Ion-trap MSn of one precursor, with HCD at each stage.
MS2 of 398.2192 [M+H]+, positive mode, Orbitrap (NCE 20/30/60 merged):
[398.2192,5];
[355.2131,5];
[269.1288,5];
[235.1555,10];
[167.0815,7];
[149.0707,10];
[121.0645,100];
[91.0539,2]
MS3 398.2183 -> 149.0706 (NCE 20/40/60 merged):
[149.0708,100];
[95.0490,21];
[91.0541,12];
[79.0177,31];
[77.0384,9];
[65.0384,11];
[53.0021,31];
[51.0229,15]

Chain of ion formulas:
C21H28N5O3+ -(C13H19N3O2)-> C8H9N2O+
formula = C21H27N5O3
smiles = COc1ccc(CNC(=O)N2CCN(C(=O)c3cc4n(n3)CCCC4)CC2)cc1
